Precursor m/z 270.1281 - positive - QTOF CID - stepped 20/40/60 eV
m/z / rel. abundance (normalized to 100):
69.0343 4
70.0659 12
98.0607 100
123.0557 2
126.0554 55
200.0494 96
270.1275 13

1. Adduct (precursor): [M+H]+
2. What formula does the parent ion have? C12H20N3O2S+
3. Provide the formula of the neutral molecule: C12H19N3O2S
4. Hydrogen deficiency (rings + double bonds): 5
5. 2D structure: CC(C)C(C)Sc1nnc(CN2CCCC2=O)o1
